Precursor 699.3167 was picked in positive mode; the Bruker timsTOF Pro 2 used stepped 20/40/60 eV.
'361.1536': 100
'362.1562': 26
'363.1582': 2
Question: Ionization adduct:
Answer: [2M+Na]+
Question: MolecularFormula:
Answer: C20H22N2O3
